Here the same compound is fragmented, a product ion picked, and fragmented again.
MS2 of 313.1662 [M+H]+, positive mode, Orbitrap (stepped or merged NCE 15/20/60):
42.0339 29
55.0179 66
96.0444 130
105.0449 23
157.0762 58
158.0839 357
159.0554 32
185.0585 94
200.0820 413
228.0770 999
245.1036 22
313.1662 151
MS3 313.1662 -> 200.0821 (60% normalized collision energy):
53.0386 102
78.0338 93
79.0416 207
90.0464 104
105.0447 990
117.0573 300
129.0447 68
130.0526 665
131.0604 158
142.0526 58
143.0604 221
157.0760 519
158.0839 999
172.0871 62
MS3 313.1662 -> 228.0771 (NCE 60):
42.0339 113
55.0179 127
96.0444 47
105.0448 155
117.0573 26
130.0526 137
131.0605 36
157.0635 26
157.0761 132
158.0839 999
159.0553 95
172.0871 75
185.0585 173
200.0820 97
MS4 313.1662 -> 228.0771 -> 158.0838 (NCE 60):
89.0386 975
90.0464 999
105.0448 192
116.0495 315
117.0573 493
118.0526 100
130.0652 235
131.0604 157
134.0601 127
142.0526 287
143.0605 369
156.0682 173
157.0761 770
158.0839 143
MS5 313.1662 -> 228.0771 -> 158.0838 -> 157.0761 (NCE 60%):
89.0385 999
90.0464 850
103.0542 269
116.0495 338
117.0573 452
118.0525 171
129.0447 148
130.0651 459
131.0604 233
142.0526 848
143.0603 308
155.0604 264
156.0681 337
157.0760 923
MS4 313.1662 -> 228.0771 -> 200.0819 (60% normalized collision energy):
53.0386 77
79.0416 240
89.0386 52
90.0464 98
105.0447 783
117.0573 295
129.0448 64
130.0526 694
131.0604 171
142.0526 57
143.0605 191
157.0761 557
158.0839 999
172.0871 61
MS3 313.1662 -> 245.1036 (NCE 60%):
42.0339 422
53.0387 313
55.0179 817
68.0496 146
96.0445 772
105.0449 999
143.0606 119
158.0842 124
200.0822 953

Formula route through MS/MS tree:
C17H21N4O2+ -(C6H11NO)-> C11H10N3O+
C17H21N4O2+ -(C5H11N)-> C12H10N3O2+ -(CO)-> C11H10N3O+
C17H21N4O2+ -(C5H8)-> C12H13N4O2+
Formula	C17H20N4O2
Smiles	Cc1nc(-c2cccnc2)[nH]c(=O)c1CC(=O)NC(C)C1CC1
